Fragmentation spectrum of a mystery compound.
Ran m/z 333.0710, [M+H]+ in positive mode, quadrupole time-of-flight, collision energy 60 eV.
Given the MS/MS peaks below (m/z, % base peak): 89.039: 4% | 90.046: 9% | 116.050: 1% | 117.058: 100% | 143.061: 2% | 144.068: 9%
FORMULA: C16H13FN2O3S
SMILES: COc1cc(S(=O)(=O)Nc2cnc3ccccc3c2)ccc1F
